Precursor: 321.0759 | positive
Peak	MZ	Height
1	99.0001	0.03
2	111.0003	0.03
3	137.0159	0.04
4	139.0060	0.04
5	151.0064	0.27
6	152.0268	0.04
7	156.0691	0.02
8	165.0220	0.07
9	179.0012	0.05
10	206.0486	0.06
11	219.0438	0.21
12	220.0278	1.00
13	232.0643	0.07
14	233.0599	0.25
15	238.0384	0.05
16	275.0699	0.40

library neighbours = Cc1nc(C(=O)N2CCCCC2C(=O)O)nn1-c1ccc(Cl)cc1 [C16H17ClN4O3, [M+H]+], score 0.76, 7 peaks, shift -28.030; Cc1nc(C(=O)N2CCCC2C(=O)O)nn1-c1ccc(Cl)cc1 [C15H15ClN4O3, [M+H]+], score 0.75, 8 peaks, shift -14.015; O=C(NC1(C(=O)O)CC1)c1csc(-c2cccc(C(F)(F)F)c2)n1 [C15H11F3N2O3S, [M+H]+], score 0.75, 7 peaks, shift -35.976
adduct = [M+H]+
neutral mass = 320.0676
formula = C14H13ClN4O3
neutral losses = CH2O2 (formic acid (or H2O + CO)) to 275.0699
smiles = Cc1nc(C(=O)NC2(C(=O)O)CC2)nn1-c1ccccc1Cl
instrument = Bruker timsTOF Pro 2
collision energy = 40 eV
ccs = 173.9
